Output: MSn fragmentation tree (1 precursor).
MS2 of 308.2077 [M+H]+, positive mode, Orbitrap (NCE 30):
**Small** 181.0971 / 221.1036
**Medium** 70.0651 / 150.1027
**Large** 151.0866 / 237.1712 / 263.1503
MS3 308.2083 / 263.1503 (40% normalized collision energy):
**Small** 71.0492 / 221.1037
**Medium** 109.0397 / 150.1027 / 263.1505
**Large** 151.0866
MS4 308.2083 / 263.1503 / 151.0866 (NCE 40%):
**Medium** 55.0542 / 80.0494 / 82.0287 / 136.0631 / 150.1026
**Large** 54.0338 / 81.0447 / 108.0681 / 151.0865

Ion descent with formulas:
C15H26N5O2+, minus C2H7N gives C13H19N4O2+, minus C5H8N2O gives C8H11N2O+
formula: C15H25N5O2
smiles: CCNC(=O)N1CCC(NC(=O)c2cc(C(C)C)nn2C)C1
